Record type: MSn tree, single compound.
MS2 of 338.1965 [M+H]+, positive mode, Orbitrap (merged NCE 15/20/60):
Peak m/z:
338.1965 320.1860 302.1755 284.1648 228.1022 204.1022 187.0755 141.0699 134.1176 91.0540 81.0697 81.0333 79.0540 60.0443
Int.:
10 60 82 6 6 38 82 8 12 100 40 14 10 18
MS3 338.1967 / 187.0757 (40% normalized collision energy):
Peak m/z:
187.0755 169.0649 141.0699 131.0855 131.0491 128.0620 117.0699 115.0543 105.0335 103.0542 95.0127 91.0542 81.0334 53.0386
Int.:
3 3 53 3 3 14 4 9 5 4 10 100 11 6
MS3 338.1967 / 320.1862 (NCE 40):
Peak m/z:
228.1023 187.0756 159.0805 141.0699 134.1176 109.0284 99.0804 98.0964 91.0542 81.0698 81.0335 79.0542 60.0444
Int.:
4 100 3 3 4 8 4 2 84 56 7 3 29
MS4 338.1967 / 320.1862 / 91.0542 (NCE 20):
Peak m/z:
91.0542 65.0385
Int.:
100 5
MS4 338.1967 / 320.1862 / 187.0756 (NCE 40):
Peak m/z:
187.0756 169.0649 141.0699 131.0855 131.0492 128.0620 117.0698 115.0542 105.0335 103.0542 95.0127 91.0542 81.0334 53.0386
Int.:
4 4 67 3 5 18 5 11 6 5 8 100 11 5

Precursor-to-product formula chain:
C18H28NO5+, minus C6H17NO3 gives C12H11O2+
C18H28NO5+, minus H2O gives C18H26NO4+, minus C11H19NO4 gives C7H7+
C18H28NO5+, minus H2O gives C18H26NO4+, minus C6H15NO2 gives C12H11O2+
State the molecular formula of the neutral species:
C18H27NO5
Suggested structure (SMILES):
CC(C)(O)CC(CO)NC(=O)CC(O)CC(=O)Cc1ccccc1
